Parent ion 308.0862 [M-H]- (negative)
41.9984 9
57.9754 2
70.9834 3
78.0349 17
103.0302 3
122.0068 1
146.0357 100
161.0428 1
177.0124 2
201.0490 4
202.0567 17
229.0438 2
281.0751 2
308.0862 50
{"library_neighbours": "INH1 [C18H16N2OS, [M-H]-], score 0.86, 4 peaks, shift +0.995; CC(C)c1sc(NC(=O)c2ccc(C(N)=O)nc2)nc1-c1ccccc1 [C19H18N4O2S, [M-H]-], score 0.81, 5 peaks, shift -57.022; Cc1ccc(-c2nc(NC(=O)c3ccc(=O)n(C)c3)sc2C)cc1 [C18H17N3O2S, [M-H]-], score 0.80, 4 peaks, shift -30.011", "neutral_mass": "309.0936", "candidate_formulas": "C8H19Cl2F2N5O (0.0 ppm), C17H15N3OS (-0.3 ppm), C16H17ClFNO2 (+0.9 ppm), C12H18F2NO4P (-2.2 ppm); 22 CHNOPSFCl formulas within 5 ppm", "formula": "C17H15N3OS", "fragments": "202.0567 C11H10N2S-; 78.0349 C5H4N-; 41.9984 CNO-", "smiles": "Cc1ccc(-c2csc(NC(=O)c3ccncc3)n2)cc1C", "name": "N-[4-(3,4-dimethylphenyl)-1,3-thiazol-2-yl]pyridine-4-carboxamide", "instrument": "Orbitrap ID-X, MSn scans merged into one pseudo-MS2", "collision_energy": "merged NCE 20/40/45/60"}
